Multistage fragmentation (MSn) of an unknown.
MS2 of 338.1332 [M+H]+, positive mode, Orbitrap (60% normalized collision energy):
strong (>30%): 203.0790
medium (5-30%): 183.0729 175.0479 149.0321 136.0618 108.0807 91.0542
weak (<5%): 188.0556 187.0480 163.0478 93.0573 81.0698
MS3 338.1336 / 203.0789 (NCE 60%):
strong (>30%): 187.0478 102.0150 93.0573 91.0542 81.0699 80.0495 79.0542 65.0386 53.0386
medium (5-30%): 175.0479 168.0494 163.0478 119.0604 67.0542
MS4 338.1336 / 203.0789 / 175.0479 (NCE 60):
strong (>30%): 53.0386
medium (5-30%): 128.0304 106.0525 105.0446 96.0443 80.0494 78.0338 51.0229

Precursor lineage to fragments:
C14H15F3N7+, minus C5H5N5 gives C9H10F3N2+, minus C2H4 gives C7H6F3N2+
Suggest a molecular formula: C14H14F3N7. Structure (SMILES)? FC(F)(F)c1nc(CNc2ncnc3nc[nH]c23)c2n1CCCC2.
